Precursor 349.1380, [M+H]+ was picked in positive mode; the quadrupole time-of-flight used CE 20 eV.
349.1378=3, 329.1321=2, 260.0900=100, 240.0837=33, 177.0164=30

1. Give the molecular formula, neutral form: C15H19F3N2O4
2. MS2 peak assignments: 260.0900 C12H13F3NO2+, 177.0164 C7H4F3O2+
3. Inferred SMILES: O=C(c1cc(C)oc1C(F)(F)F)N1CCCC(OC(=O)N(C)C)C1
4. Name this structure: 1-[5-methyl-2-(trifluoromethyl)furan-3-carbonyl]piperidin-3-yl N,N-dimethylcarbamate
